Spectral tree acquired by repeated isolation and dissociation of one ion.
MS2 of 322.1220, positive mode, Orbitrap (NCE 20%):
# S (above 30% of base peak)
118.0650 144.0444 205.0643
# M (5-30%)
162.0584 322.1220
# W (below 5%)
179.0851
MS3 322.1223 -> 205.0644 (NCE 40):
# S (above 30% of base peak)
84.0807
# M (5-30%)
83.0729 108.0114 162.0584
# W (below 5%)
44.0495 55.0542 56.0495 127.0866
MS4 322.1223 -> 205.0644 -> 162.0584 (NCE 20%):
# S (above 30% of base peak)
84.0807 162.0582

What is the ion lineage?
C15H20N3O3S+ -(C8H7N)-> C7H13N2O3S+ -(CHNO)-> C6H12NO2S+
1. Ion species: [M+H]+
2. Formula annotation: C15H19N3O3S
3. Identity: N-(1-methanesulfonylpiperidin-3-yl)-1H-indole-2-carboxamide
4. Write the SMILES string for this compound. CS(=O)(=O)N1CCCC(NC(=O)c2cc3ccccc3[nH]2)C1
